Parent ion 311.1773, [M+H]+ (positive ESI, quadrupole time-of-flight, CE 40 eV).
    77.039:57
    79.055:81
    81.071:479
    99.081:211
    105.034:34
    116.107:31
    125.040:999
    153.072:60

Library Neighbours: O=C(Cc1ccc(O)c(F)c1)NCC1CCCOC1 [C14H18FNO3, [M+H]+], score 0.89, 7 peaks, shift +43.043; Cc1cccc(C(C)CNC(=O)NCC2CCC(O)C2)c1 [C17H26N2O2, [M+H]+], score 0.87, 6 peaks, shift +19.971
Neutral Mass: 310.1693
Formula: C16H23FN2O3
Smiles: c1(F)cc(CNC(=O)NC2CCCOCC2)ccc1OCC
